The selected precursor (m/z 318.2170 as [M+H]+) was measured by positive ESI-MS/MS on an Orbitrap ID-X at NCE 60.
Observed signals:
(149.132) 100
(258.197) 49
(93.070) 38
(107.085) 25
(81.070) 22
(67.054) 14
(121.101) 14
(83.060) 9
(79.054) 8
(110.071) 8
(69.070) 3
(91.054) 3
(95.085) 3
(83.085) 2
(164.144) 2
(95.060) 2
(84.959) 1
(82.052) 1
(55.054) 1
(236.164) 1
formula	C18H27N3O2
smiles	COC(=O)C(CC1C=NC=N1)NCC12CC3CC(CC(C3)C1)C2
name	M2 ion channel blocker
